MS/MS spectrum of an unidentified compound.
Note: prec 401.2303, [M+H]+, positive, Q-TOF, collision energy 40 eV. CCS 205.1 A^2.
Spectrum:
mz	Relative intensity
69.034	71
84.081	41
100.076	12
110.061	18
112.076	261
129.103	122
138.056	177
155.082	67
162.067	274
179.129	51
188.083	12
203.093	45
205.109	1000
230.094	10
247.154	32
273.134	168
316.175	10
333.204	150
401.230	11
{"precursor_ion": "C20H29N6O3+", "fragments": "273.134 C14H17N4O2+, 205.109 C10H13N4O+, 162.067 C8H8N3O+, 138.056 C7H8NO2+, 112.076 C6H10NO+", "formula": "C20H28N6O3", "groups": "amide; aniline nitrogen; urea; pyridine; piperazine; pyrrolidine", "smiles": "CC1CN(C(=O)Nc2ccc(N3CCN(C(=O)C4CC4)CC3)nc2)CC1C(N)=O"}
